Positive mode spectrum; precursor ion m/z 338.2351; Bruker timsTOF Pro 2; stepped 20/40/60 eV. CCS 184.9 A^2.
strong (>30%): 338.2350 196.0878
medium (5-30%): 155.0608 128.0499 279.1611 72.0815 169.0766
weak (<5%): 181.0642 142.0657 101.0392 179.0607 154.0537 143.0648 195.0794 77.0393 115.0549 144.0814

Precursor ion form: [M+H]+. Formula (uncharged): C20H27N5. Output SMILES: CCN(C)CC1CCN(Cc2c(C#N)c(C)nn2-c2ccccc2)C1. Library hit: 5-[(3-{[ethyl(methyl)amino]methyl}pyrrolidin-1-yl)methyl]-3-methyl-1-phenyl-1H-pyrazole-4-carbonitrile.
